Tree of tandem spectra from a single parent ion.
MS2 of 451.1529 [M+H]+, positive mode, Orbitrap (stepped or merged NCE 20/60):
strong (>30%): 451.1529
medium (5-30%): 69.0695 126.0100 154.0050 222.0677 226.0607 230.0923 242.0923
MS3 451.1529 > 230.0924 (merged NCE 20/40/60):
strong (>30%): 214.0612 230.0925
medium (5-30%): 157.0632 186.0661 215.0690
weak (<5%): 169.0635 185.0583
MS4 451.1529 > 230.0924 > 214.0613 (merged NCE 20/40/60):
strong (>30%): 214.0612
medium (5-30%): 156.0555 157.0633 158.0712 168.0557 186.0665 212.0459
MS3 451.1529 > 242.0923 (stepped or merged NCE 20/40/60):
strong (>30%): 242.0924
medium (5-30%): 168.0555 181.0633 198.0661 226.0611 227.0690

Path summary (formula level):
C24H24ClN4O3+ -(C12H12ClNO)-> C12H12N3O2+ -(CH4)-> C11H8N3O2+
C24H24ClN4O3+ -(C11H12ClNO)-> C13H12N3O2+
FORMULA	C24H23ClN4O3
SMILES	COc1cc2ncc(C#N)c(N3CCC(C(=O)Nc4cccc(Cl)c4)CC3)c2cc1OC
NAME	N-(3-CHLOROPHENYL)-1-(3-CYANO-6,7-DIMETHOXYQUINOLIN-4-YL)PIPERIDINE-4-CARBOXAMIDE
